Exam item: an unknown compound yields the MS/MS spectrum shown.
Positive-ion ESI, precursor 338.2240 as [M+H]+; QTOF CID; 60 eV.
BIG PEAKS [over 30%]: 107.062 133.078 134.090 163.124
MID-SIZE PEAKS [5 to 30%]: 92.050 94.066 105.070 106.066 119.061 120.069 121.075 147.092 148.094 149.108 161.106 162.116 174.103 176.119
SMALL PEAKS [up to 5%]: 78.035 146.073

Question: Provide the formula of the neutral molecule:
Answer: C21H27N3O
Question: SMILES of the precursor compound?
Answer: Cc1ccc2c(c1)C(NCc1ccc(N3CCCC3)nc1)CCCO2
Question: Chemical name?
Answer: 7-methyl-N-{[6-(pyrrolidin-1-yl)pyridin-3-yl]methyl}-2,3,4,5-tetrahydro-1-benzoxepin-5-amine
